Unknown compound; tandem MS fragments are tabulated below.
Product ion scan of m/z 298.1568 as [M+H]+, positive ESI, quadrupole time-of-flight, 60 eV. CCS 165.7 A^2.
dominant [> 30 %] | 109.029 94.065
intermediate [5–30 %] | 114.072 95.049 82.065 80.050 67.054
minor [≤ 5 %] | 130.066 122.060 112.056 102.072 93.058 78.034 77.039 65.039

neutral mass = 297.1489
fragments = 114.072 C6H9FN+; 112.056 C6H7FN+; 109.029 C6H5O2+; 94.065 C6H8N+; 93.058 C6H7N+; 82.065 C5H8N+; 80.050 C5H6N+; 67.054 C5H7+
formula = C14H20FN3O3
smiles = Cc1ccc(C(=O)N(C)CC2CC(F)CN2CC(N)=O)o1
